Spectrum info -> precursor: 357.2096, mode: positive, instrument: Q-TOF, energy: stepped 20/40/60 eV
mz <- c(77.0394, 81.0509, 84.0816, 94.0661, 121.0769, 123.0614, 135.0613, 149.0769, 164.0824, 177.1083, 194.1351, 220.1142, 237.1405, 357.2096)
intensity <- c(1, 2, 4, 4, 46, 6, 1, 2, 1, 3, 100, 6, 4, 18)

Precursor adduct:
[M+H]+
Neutral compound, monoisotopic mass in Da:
356.2012
Which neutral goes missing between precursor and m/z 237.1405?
C7H8N2
Molecular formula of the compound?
C20H25FN4O
DBE:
10
What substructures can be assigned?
urea, benzene ring, piperidine, pyrazole, aryl fluoride
Deduced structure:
C1CC(NC(=O)N2CCC(c3ccc(F)cc3C)CC2)Cc2[nH]ncc21
